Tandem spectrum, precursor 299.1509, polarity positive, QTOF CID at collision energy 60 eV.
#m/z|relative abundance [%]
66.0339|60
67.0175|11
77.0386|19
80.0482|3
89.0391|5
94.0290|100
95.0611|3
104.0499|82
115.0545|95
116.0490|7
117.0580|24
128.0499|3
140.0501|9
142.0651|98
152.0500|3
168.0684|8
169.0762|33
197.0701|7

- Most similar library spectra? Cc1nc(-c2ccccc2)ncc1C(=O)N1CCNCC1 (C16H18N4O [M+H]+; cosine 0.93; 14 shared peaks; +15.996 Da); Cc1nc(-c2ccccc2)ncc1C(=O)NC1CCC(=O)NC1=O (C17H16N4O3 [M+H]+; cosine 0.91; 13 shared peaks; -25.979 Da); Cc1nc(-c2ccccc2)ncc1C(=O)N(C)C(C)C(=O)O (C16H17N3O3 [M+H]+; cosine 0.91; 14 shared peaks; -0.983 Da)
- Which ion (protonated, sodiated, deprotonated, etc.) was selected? [M+H]+
- Candidate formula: C16H18N4O2
- Interpreted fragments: 169.0762 C11H9N2+, 94.0290 C5H4NO+, 77.0386 C6H5+, 67.0175 C4H3O+, 66.0339 C4H4N+
- Give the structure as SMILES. CCN(CC(N)=O)C(=O)c1cnc(-c2ccccc2)nc1C
- What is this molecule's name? 2-[N-ethyl-1-(4-methyl-2-phenylpyrimidin-5-yl)formamido]acetamide
